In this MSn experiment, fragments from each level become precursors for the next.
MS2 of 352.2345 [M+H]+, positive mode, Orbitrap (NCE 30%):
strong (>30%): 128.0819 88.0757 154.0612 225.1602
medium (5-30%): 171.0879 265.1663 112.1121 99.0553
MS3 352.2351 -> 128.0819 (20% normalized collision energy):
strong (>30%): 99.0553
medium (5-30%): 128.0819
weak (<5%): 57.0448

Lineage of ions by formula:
C17H30N5O3+ -(C12H20N2O2)-> C5H10N3O+
FORMULA: C17H29N5O3
SMILES: Cc1noc(CCNC(=O)NCC2(N3CCOCC3)CCCCC2)n1
